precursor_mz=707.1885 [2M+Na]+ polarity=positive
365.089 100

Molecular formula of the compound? C16H14F4N2O2. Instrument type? Bruker timsTOF Pro 2. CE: 20/40/60 eV combined. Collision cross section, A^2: 242.1.
